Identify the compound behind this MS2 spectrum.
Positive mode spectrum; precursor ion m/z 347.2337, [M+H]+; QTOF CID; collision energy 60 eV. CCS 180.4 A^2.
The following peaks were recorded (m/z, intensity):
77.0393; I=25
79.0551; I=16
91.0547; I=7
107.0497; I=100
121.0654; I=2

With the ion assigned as [M+H]+, the free molecule has mass 347.2337 - 1.0073 = 346.2264.
Formula: C20H30N2O3, +2.3 ppm, RDBE 7 (one of 19 candidates at 10 ppm).
Consistent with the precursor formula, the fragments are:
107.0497 C7H7O+, loss of C13H24N2O2
91.0547 C7H7+, loss of C13H24N2O3; benzyl/tropylium
79.0551 C6H7+, loss of C14H24N2O3
77.0393 C6H5+, loss of C14H26N2O3; phenyl
Proposed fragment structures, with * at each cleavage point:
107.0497 *Cc1ccccc1O*
91.0547 *Cc1ccccc1*
79.0551 *c1ccccc1*
77.0393 *c1ccccc1*
Hence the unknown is c1cccc(CN2CC(OC)CC2C(=O)N2CCCC2)c1OC(C)C, corresponding to C20H30N2O3.
